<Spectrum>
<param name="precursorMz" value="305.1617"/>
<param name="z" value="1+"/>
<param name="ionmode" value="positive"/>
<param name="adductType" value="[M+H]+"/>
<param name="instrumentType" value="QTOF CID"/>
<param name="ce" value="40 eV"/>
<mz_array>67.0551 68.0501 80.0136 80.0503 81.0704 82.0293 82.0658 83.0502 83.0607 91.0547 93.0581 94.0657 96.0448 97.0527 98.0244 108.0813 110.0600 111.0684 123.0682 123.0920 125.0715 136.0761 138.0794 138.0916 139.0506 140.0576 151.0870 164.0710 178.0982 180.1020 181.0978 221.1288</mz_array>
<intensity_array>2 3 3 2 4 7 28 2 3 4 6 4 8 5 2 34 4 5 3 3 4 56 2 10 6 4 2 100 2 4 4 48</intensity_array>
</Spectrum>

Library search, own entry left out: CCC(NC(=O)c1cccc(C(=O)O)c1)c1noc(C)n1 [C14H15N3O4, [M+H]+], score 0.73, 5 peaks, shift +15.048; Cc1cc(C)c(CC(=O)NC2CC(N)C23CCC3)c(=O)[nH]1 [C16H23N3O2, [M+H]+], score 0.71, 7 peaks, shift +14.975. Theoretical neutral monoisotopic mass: 304.1535. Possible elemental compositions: C15H20N4O3 (+2.9 ppm), C15H20F4N2 (-6.0 ppm), C15H23ClF2N2 (+8.7 ppm); 21 CHNOPSFCl formulas within 10 ppm. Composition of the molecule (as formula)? C15H20N4O3. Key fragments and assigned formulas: 221.1288 C12H17N2O2+, 164.0710 C9H10NO2+, 136.0761 C8H10NO+. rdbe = 8. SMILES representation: Cc1noc(C(C)(C)NC(=O)c2oc(CC3CC3)nc2C)n1. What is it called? 2-(cyclopropylmethyl)-4-methyl-N-[2-(3-methyl-1,2,4-oxadiazol-5-yl)propan-2-yl]-1,3-oxazole-5-carboxamide.
